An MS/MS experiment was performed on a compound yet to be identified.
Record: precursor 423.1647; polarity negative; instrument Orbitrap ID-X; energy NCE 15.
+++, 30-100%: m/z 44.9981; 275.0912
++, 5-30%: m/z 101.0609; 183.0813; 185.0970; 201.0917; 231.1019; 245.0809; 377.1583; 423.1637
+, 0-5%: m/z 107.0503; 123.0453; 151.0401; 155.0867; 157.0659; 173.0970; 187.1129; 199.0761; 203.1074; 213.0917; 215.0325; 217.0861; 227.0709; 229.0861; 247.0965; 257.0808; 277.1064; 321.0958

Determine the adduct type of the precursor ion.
[M+HCOO]-
Neutral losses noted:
CH2O2 (formic acid from the adduct) to 377.1583
What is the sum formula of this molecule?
C20H26O7
Assigned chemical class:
Terpene lactones
Enter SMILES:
C=C1C(=O)OC2C=C(CO)CCC=C(C=O)C(O)C(OC(=O)C(C)CC)C12
Which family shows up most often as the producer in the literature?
Asteraceae
